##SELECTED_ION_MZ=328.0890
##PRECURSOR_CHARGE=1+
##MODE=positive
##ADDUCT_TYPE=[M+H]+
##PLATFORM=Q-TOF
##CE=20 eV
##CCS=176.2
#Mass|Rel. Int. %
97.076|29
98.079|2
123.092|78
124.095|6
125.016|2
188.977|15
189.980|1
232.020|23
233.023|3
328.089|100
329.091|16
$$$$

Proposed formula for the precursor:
C14H19ClN3O2S+
Which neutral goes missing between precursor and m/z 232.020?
C5H8N2
Suggest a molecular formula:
C14H18ClN3O2S
Can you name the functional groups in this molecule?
sulfonamide; benzene ring; pyrazole; aryl chloride
Predicted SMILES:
Cc1ccc(S(=O)(=O)NC(C)c2cn(C)nc2C)cc1Cl
